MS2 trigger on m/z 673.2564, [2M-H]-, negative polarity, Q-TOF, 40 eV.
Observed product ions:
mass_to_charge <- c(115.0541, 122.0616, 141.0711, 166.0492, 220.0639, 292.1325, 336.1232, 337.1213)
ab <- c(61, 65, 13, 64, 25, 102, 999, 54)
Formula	C20H19NO4
Groups	carboxylic acid, amide, methoxy, benzene ring
Smiles	COc1cc(NC(=O)C2CC23CCc2ccccc23)ccc1C(=O)O
